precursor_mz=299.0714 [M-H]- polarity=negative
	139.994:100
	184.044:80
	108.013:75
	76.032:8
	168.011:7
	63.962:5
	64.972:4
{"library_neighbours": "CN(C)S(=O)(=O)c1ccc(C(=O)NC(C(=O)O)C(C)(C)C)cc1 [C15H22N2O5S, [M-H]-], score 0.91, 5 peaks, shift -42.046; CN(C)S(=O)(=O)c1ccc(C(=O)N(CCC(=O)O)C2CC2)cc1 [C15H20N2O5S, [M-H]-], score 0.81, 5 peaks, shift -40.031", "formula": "C12H16N2O5S", "fragments": "184.044 C8H10NO2S-; 168.011 C7H6NO2S-; 139.994 C6H4O2S-; 108.013 C2H6NO2S-; 76.032 C6H4-", "smiles": "CN(C)S(=O)(=O)c1ccc(C(=O)NC(C)C(=O)O)cc1", "instrument": "Bruker timsTOF Pro 2", "collision_energy": "40 eV", "ccs": "175.2"}
